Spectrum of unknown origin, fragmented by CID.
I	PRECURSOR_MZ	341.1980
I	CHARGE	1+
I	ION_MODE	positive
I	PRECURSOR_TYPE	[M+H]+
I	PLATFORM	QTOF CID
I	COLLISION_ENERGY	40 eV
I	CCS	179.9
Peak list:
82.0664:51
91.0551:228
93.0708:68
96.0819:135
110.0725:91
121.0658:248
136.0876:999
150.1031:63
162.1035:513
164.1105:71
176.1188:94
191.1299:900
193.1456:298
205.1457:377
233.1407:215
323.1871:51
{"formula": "C19H24N4O2", "smiles": "n1c(C2CCN(C(=O)COc3cccc(C)c3)CC2)n[nH]c1C1CC1"}
